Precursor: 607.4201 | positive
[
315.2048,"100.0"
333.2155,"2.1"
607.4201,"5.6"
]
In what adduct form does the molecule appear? [2M+Na]+. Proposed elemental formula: C17H28N2O2. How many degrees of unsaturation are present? 5. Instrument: Bruker timsTOF Pro 2. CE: 20 eV. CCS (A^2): 259.2.
